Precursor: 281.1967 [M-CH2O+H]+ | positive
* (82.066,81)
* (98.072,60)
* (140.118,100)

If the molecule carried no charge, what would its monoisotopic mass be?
310.2005
Best-fit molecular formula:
C15H26N4O3
Structure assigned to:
N-[1-(2-methoxyethyl)-3,5-dimethyl-1H-pyrazol-4-yl]-2-methyl-1,4-oxazepane-4-carboxamide
Which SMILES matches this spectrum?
O=C(Nc1c(C)nn(CCOC)c1C)N1CCCOC(C)C1
Instrument:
Bruker timsTOF Pro 2
Which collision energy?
40/60 eV combined
Collision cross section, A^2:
169.7
